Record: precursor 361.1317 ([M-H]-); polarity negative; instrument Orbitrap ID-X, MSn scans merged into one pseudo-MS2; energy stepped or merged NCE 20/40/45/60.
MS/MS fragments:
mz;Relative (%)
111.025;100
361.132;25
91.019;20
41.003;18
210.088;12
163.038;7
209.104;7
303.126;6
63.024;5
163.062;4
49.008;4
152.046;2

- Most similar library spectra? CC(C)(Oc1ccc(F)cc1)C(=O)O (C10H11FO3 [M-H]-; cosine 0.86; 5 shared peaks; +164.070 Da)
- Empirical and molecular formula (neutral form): C17H19FN4O4
- Assign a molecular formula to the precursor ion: C17H18FN4O4-
- Structure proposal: Cn1ncc(NC(=O)COc2ccc(F)cc2)c(N2CCOCC2)c1=O
